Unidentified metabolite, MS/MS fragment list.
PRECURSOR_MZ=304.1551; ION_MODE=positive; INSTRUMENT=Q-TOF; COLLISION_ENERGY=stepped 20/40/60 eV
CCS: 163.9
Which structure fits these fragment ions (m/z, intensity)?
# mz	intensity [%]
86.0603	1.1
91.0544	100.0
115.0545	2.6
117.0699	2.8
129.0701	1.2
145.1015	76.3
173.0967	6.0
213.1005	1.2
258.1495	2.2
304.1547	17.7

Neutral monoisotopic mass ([M+H]+): 304.1551 - 1.0073 = 303.1478 Da
Mass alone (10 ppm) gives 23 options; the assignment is C17H21NO4, error +2.5 ppm, RDBE 8.
Explained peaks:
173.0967 C12H13O+, loss of C5H9NO3
145.1015 C11H13+, loss of C6H9NO4
91.0544 C7H7+, loss of C10H15NO4; benzyl/tropylium
Fragmentation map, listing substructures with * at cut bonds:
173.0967 *C(=O)C1(Cc2ccccc2)CCC1
145.1015 *C1(Cc2ccccc2)CCC1
91.0544 *Cc1ccccc1
Result: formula C17H21NO4, SMILES O=C(O)C1CN(C(=O)C2(Cc3ccccc3)CCC2)CCO1
